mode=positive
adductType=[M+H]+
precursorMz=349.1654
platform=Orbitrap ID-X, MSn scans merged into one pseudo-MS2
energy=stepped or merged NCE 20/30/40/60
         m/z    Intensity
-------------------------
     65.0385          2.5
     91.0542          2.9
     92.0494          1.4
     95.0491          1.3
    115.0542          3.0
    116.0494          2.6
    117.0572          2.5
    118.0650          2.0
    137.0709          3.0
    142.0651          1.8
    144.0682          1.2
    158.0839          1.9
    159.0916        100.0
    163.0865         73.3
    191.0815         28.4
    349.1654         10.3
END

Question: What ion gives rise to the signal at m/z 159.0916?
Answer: C10H11N2+
Question: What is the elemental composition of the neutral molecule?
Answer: C20H20N4O2
Question: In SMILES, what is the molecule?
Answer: n1c(C)cc(NC(=O)C(C)n2nc3c(cc2=O)CCC3)c2ccccc12
